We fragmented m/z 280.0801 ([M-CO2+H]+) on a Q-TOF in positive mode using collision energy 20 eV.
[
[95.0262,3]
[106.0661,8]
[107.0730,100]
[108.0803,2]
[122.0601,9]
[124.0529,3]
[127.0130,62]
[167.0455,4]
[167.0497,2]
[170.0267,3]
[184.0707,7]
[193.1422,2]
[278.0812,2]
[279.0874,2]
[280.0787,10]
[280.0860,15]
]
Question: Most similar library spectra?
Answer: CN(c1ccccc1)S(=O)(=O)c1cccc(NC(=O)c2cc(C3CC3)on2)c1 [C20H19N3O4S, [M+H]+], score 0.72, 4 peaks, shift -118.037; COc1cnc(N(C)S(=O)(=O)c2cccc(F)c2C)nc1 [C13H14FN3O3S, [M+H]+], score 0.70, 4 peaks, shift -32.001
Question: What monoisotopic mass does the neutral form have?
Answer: 323.0628
Question: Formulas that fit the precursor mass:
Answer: C15H14FNO4S (-0.3 ppm), C11H19ClN3O2PS (+0.7 ppm), C12H13ClF3N3O2 (-6.8 ppm); 71 CHNOPSFCl formulas within 10 ppm
Question: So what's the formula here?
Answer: C15H14FNO4S
Question: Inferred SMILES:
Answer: Cc1cc(C(=O)O)ccc1NS(=O)(=O)c1cc(F)ccc1C
Question: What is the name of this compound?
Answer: 4-(5-fluoro-2-methylbenzenesulfonamido)-3-methylbenzoic acid
